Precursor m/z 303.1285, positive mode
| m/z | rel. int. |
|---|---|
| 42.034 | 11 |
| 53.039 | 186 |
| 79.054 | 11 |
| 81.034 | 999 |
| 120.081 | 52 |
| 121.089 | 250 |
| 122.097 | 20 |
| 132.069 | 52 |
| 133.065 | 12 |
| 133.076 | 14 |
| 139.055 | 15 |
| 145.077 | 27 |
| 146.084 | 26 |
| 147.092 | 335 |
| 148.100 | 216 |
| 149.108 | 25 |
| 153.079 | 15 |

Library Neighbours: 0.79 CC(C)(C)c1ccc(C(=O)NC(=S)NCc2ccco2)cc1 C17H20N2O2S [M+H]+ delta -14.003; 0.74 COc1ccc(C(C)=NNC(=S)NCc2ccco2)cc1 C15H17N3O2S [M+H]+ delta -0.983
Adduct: [M+H]+
Formula: C15H18N4OS
Smiles: CN(C)c1ccc(C=NNC(=S)NCc2ccco2)cc1
Instrument: Orbitrap ID-X
Collision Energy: NCE 60%
